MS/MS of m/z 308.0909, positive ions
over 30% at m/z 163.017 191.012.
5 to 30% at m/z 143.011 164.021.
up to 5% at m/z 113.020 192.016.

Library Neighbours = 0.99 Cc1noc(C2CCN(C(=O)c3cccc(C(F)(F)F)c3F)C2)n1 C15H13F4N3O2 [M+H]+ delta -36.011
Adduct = [M+H]+
Candidate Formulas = C13H13F4NO3 (+1.5 ppm), C8H17ClF3N5S (-2.9 ppm), C9H15FN5O4P (-3.1 ppm), C13H16F3NO2S (-5.7 ppm), C10H17F4NO3S (-9.5 ppm); 55 CHNOPSFCl formulas within 10 ppm
Formula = C13H13F4NO3
Precursor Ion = C13H14F4NO3+
Fragments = 163.017 C7H3F4+
Smiles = CC(C)C(NC(=O)c1cccc(C(F)(F)F)c1F)C(=O)O
Instrument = Bruker timsTOF Pro 2
Collision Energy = 60 eV
Ccs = 161.2
